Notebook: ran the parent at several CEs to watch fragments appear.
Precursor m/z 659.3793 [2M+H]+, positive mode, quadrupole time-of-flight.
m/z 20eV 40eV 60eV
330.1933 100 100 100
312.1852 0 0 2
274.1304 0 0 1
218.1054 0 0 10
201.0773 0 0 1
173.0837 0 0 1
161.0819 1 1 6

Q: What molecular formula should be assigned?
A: C17H23N5O2
Q: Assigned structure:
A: CC(C(=O)NCC(=O)Nc1ccc(-n2cncn2)cc1)C(C)(C)C
Q: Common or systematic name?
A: 2,3,3-trimethyl-N-({[4-(1H-1,2,4-triazol-1-yl)phenyl]carbamoyl}methyl)butanamide
